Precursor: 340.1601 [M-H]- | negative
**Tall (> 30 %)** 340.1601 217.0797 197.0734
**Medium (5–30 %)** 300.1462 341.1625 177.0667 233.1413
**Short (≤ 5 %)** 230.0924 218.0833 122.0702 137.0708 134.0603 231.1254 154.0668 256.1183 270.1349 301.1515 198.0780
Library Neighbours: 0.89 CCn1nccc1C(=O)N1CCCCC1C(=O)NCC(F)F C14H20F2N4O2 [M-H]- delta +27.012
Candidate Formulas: C15H21F2N5O2 (+3.1 ppm), C18H20FN5O (+6.4 ppm), C10H19F4N9 (-7.6 ppm); 36 CHNOPSFCl formulas within 10 ppm
Formula: C15H21F2N5O2
Smiles: CN(C)c1cnc(C(=O)N2CCCCC2C(=O)NCC(F)F)cn1
Name: (2S)-N-(2,2-difluoroethyl)-1-[5-(dimethylamino)pyrazine-2-carbonyl]piperidine-2-carboxamide
Instrument: Bruker timsTOF Pro 2
Collision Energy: 20/40/60 eV combined
Ccs: 182.6
